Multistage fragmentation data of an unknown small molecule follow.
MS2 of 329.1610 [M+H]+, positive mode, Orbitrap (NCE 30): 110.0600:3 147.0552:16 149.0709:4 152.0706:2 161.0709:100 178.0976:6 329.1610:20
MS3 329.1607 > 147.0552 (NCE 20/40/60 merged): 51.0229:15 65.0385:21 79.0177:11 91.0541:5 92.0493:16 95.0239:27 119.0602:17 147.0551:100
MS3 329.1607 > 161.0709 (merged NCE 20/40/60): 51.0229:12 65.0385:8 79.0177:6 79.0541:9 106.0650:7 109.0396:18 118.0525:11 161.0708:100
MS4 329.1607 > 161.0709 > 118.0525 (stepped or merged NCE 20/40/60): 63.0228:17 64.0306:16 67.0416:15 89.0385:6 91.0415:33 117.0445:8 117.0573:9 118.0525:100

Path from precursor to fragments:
C17H21N4O3+ -(C9H14N2O2)-> C8H7N2O+
C17H21N4O3+ -(C8H12N2O2)-> C9H9N2O+ -(C2H3O)-> C7H6N2+
{"formula": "C17H20N4O3", "smiles": "Cc1noc(C)c1CCC(=O)NCc1ccc(-c2ccnn2C)o1"}
